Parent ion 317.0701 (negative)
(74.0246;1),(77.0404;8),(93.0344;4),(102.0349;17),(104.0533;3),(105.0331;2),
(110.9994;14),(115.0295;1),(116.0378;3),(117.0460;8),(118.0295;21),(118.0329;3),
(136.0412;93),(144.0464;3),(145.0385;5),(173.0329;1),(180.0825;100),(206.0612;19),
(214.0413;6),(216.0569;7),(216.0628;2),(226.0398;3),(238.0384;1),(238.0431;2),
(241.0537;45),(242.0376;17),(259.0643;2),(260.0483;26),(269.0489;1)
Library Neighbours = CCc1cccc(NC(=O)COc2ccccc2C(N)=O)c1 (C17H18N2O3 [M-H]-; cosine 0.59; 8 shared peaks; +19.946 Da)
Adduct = [M-H]-
Candidate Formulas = C9H14F4N4O2S (+0.1 ppm), C16H15ClN2O3 (+0.8 ppm), C9H11F5N4O3 (+7.1 ppm); 76 CHNOPSFCl formulas within 10 ppm
Formula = C16H15ClN2O3
Fragments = 136.0412 C7H6NO2-, 118.0295 C7H4NO-, 102.0349 C7H4N-
Rdbe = 10
Groups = amide, benzene ring, aryl chloride
Name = 2-({[(3-chlorophenyl)methyl]carbamoyl}methoxy)benzamide
Smiles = c1(OCC(=O)NCc2cccc(Cl)c2)ccccc1C(N)=O
Instrument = Bruker timsTOF Pro 2
Collision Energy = 40 eV
Ccs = 174.8
